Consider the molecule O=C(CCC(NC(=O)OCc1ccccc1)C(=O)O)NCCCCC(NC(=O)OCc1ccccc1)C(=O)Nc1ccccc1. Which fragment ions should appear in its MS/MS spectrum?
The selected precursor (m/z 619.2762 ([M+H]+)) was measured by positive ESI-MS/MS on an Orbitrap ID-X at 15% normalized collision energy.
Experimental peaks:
S (above 30% of base peak): 84.0803 [C5H10N+]	129.1017 [C6H13N2O+]	312.2067 [C19H26N3O+]	575.2853 [C32H39N4O6+]. M (5-30%): 91.0538 [C7H7+]	219.1489 [C13H19N2O+]	222.1598 [C12H20N3O+]	482.2277 [C26H32N3O6+].
